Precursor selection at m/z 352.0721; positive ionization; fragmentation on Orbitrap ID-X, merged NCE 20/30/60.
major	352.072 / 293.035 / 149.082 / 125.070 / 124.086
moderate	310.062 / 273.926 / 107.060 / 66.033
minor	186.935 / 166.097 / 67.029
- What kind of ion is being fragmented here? [M+H]+
- Which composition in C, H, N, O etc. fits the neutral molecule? C15H15Cl2N5O
- Main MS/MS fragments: 310.062 C13H14Cl2N5+, 293.035 C13H11Cl2N4+, 149.082 C7H9N4+, 124.086 C6H10N3+, 107.060 C6H7N2+, 67.029 C3H3N2+
- What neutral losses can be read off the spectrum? C2H2O (ketene) to 310.062
- Predicted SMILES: CC(=O)N=C(Nc1nc(C)cc(C)n1)Nc1ccc(Cl)cc1Cl
